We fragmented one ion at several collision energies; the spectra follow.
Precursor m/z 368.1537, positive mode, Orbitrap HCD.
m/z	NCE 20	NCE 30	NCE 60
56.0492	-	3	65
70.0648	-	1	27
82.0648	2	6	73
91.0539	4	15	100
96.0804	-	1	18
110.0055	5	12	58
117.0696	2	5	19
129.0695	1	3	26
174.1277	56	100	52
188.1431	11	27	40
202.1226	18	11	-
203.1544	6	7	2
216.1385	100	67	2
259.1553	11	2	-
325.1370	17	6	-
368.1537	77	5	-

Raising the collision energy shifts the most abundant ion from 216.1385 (C14H18NO+) to 91.0539 (C7H7+).
ADDUCT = [M+H]+
FORMULA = C19H21N5OS
SMILES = O=C(Cn1nnnc1-c1ccsc1)N1CCC(Cc2ccccc2)CC1
